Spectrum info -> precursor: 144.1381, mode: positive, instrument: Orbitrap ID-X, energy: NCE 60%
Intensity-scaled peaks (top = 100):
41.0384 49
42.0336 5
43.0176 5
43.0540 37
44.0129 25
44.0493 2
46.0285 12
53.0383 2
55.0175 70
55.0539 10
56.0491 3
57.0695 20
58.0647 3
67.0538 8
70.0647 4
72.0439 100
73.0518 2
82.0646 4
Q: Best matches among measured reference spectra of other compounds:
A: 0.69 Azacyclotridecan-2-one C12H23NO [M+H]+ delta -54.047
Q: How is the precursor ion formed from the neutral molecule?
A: [M+H]+
Q: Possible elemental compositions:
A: C8H17NO (-1.3 ppm)
Q: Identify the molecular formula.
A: C8H17NO
Q: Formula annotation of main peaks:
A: 72.0439 C3H6NO+; 55.0175 C3H3O+; 44.0129 CH2NO+; 43.0540 C3H7+; 41.0384 C3H5+
Q: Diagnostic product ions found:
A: 57.0695 = butyl cation
Q: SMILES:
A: CCCC(CCC)C(N)=O
Q: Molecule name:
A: Valpromide
